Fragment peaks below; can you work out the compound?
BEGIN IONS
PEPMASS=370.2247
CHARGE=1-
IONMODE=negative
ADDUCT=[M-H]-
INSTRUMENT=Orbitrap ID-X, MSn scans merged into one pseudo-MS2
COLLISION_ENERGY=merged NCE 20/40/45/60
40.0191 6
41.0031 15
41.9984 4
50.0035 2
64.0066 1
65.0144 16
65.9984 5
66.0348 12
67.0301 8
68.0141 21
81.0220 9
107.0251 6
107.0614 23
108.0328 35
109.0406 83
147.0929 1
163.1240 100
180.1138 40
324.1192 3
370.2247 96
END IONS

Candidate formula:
C20H29N5O2
Propose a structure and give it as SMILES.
CCC(C)n1ncc(C(=O)Nc2ccnc(OCCN(C)C)c2)c1C1CC1
